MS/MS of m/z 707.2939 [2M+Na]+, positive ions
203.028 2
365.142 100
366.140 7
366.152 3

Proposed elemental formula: C18H22N4OS
Main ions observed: 365.142 C18H22N4NaOS+
MS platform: Bruker timsTOF Pro 2
Energy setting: 40 eV
Collision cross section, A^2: 273.5
